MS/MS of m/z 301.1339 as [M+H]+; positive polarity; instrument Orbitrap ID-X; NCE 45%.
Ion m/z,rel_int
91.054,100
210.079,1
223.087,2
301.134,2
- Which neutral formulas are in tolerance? C20H16N2O (+1.2 ppm), C12H17F5N2O (+1.7 ppm), C10H25N2O4PS (-2.1 ppm), C10H14F2N8O (+2.5 ppm), C11H22ClFN2O4 (+4.7 ppm); 20 CHNOPSFCl formulas within 5 ppm
- Provide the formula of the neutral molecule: C20H16N2O
- Fragment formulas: 91.054 C7H7+
- Substructures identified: phenol; benzene ring; imidazole
- Predicted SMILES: Oc1ccc(-c2nc3ccccc3n2Cc2ccccc2)cc1
